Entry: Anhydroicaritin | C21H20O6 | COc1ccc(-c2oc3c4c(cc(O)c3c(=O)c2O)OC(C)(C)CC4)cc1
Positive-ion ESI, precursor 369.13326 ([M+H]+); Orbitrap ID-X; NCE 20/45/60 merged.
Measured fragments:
107.01279	5
135.04414	20
159.08046	3
187.07548	14
215.07048	5
243.06542	13
298.04742	5
313.07096	100
369.13328	54
